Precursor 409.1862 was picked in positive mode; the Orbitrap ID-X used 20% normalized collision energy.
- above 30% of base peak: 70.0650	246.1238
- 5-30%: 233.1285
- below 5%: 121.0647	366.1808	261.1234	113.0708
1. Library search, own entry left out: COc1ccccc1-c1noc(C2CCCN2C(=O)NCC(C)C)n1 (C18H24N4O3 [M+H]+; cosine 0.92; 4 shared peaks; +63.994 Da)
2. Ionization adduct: [M+H]+
3. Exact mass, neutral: 408.1798
4. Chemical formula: C22H24N4O4
5. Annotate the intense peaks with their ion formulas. 246.1238 C13H16N3O2+; 233.1285 C13H17N2O2+; 121.0647 C8H9O+; 70.0650 C4H8N+
6. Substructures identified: methoxy; urea; benzene ring; pyrrolidine
7. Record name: 2-[3-(4-METHOXYPHENYL)-1,2,4-OXADIAZOL-5-YL]-N-[(3-METHOXYPHENYL)METHYL]PYRROLIDINE-1-CARBOXAMIDE
8. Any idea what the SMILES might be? COc1ccc(-c2noc(C3CCCN3C(=O)NCc3cccc(OC)c3)n2)cc1
